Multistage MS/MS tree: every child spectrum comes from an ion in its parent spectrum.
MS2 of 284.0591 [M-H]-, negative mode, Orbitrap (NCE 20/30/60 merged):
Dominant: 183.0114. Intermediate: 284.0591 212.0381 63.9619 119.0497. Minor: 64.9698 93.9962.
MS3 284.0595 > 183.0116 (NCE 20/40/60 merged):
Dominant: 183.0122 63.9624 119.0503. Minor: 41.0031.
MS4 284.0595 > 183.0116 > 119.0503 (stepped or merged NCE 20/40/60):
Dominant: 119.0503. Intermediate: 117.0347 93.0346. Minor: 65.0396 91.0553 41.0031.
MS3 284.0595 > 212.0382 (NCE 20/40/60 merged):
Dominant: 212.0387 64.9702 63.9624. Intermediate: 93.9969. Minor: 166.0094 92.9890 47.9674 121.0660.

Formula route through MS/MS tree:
C12H14NO5S- -(C4H7NO2)-> C8H7O3S- -(O2S)-> C8H7O-
C12H14NO5S- -(C3H4O2)-> C9H10NO3S-
{"formula": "C12H15NO5S", "name": "2-(N-methyl-2,3-dihydro-1-benzofuran-5-sulfonamido)propanoic acid", "smiles": "CC(C(=O)O)N(C)S(=O)(=O)c1ccc2c(c1)CCO2"}
